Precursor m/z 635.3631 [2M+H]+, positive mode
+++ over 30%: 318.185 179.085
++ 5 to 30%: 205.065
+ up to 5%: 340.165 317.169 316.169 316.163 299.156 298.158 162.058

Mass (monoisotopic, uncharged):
317.1773
What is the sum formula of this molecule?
C14H27N3O3S
Interpreted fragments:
179.085 C6H15N2O2S+
In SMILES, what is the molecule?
CC1CCC(CNC(=O)N2CCC(CS(N)(=O)=O)CC2)C1
Compound:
N-[(3-methylcyclopentyl)methyl]-4-(sulfamoylmethyl)piperidine-1-carboxamide
Which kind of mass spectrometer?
Bruker timsTOF Pro 2
CE:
40 eV
CCS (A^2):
246.6
